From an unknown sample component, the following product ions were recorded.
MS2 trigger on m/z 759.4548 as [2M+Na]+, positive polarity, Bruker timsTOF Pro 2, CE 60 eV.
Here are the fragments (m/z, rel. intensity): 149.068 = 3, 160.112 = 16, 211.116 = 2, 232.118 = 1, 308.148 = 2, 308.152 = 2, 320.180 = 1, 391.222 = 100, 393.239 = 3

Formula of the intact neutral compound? C20H28N6O. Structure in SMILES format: CN(Cc1ccccc1N1CCCC1)C(=O)c1cn(C2CCNCC2)nn1.
